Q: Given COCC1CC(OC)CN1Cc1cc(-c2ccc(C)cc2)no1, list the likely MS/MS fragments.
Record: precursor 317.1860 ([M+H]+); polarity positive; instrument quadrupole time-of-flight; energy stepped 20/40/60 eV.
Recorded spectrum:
major (>30%): 158.118,317.187
moderate (5-30%): 285.160,94.065,172.076,91.055,126.092,144.081,118.066,96.081,86.060,213.103
minor (<5%): 71.049,185.107,97.065,128.107
Collision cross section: 181.6
